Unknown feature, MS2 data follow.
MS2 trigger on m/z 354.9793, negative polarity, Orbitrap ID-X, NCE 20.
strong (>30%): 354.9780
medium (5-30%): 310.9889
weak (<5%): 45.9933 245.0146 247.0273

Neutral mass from [M-H]-: 354.9793 + 1.0073 = 355.9866 Da.
Mass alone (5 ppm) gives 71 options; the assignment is C13H9ClN2O6S, error -1.1 ppm, RDBE 10.
With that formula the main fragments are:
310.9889 C12H8ClN2O4S-, loss of carbon dioxide (CO2)
45.9933 NO2-, loss of C13H8ClNO4S
All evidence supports C13H9ClN2O6S with the connectivity Clc1ccc(S(=O)(=O)Nc2ccccc2C(=O)O)cc1[N+](=O)[O-].
